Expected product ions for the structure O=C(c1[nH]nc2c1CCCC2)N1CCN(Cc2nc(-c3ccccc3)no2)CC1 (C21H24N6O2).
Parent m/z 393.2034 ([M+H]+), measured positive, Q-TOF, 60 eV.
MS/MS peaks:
high (over 30%): [149.0717 [C8H9N2O+]]
mid (5 to 30%): [148.0876 [C8H10N3+]	192.1137 [C10H14N3O+]]
low (up to 5%): [98.0844 [C5H10N2+]	99.0921 [C5H11N2+]]
